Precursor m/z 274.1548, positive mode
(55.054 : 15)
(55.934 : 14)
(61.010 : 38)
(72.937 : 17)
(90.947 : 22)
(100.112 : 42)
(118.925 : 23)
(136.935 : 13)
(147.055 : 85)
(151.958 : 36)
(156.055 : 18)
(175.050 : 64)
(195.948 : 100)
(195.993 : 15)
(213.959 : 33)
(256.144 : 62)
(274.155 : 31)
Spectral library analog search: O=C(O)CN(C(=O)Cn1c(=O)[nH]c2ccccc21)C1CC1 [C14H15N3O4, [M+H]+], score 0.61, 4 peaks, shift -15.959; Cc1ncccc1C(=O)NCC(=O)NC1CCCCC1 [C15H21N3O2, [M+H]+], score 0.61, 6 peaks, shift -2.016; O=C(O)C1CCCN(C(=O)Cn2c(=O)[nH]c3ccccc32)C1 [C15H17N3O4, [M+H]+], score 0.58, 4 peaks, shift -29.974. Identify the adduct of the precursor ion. [M+H-H2O]+. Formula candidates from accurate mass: C13H23F2N3S (0.0 ppm), C15H21N3O3 (-0.7 ppm), C10H22ClN7O (+2.2 ppm), C8H21N9OS (-3.1 ppm), C10H21F4N3O2 (+3.8 ppm); 8 CHNOPSFCl formulas within 5 ppm. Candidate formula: C15H21N3O3. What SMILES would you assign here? C=C(C)Cn1c(=O)n(CC(=C)C)c(=O)n(CC(=C)C)c1=O. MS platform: Orbitrap ID-X. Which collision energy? NCE 15/20/60 merged.
